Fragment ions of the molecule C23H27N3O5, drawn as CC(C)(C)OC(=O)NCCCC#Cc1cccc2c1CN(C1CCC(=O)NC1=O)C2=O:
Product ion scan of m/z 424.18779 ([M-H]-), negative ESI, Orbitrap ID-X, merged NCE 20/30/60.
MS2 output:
350.11402:999[C19H16N3O4-] 112.04007:396[C5H6NO2-] 41.99812:342[CNO-] 424.18734:308[C23H26N3O5-] 70.02950:214[C3H4NO-] 324.13498:188[C18H18N3O3-] 307.10859:112[C18H15N2O3-] 279.11395:79[C17H15N2O2-] 233.12889:27 306.12418:23[C18H16N3O2-] 125.03586:21[C5H5N2O2-]
